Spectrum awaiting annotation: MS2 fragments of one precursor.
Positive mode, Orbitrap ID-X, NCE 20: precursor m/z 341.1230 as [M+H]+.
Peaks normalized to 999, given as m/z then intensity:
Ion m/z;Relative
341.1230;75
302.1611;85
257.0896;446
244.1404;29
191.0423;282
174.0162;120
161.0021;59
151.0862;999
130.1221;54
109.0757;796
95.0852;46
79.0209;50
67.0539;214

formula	C15H15F3N4O2
smiles	Cc1nc(C2(NC(=O)c3ccc(C(F)(F)F)nc3)CCCC2)no1
